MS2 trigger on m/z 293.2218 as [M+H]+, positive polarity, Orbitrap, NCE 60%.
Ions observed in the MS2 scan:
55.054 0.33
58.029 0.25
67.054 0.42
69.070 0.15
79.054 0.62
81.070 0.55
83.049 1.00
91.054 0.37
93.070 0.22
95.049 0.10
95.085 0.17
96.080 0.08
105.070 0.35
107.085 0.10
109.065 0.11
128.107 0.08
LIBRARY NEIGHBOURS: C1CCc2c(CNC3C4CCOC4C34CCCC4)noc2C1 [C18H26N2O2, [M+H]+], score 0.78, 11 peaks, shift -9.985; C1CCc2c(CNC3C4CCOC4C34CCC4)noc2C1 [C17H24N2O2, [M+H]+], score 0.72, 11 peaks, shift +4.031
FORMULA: C17H28N2O2
FRAGMENTS: 105.070 C8H9+, 91.054 C7H7+, 83.049 C5H7O+, 81.070 C6H9+, 79.054 C6H7+, 67.054 C5H7+, 58.029 C2H4NO+, 55.054 C4H7+
RDBE: 5
GROUPS: amide, secondary amine
SMILES: CNC(=O)C1CCCC1NC1C2CCOC2C12CCCC2
